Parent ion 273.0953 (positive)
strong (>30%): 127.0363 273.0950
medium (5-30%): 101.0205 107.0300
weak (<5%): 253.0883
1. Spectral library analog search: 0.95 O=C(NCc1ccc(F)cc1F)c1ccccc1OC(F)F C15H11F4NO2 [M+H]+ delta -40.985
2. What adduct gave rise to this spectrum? [M+H]+
3. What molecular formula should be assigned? C14H10F2N4
4. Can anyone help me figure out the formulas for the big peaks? 253.0883 C14H10FN4+, 127.0363 C7H5F2+, 107.0300 C7H4F+
5. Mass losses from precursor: FH (hydrogen fluoride) to 253.0883
6. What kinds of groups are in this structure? benzene ring, pyridine, aryl fluoride
7. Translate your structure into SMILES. c1(F)cc(F)ccc1CNc1ccc2nccnc2n1
8. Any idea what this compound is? N-[(2,4-difluorophenyl)methyl]pyrido[2,3-b]pyrazin-6-amine
9. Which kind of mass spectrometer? Bruker timsTOF Pro 2
10. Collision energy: stepped 20/40/60 eV
11. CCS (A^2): 156.6
